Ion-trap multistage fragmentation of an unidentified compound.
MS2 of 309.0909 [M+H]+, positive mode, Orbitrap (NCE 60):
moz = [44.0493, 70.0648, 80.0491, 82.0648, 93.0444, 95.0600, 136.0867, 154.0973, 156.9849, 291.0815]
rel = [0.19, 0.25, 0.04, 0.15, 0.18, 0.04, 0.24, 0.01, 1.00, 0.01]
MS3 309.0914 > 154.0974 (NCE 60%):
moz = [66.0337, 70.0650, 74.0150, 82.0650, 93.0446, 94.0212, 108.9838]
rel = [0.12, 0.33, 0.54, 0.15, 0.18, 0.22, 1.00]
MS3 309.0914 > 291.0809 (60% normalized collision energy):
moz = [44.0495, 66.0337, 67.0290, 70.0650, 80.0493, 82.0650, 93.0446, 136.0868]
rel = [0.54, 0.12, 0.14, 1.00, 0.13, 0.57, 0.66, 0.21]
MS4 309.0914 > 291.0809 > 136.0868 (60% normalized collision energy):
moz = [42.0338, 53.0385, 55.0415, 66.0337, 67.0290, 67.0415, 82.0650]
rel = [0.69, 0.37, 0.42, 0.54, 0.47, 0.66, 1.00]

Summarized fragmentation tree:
C14H15ClFN4O+ -(H2O)-> C14H13ClFN4+ -(C7H3ClFN)-> C7H10N3+
So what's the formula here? C14H14ClFN4O
Write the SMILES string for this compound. CN(C)c1ccnc(CNC(=O)c2c(F)cccc2Cl)n1
